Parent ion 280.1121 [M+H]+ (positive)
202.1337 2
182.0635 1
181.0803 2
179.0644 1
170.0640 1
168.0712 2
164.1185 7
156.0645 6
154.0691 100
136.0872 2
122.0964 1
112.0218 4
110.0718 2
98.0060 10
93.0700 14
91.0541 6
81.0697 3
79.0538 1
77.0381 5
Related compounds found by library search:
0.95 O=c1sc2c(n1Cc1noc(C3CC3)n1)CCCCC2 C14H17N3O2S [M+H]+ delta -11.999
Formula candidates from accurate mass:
C13H17N3O2S (+2.4 ppm), C8H12F3N7O (-2.6 ppm), C14H18NO3P (+8.6 ppm); 24 CHNOPSFCl formulas within 10 ppm
Chemical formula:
C13H17N3O2S
Inferred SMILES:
CCc1nc(Cn2c3c(sc2=O)CCCCC3)no1
Substance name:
3-[(5-ethyl-1,2,4-oxadiazol-3-yl)methyl]-2H,3H,4H,5H,6H,7H,8H-cyclohepta[d][1,3]thiazol-2-one
Instrument:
Bruker timsTOF Pro 2
Which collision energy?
40 eV
CCS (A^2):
161.0
